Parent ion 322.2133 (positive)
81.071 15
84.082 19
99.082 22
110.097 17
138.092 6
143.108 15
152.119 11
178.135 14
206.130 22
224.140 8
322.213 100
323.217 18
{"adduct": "[M+H]+", "formula": "C17H27N3O3", "groups": "amide, piperidine, pyrazole", "smiles": "CC(OCC1CCCCO1)C(=O)N1CCCC(n2cccn2)C1", "instrument": "Bruker timsTOF Pro 2", "collision_energy": "stepped 20/40/60 eV", "ccs": "173.8"}
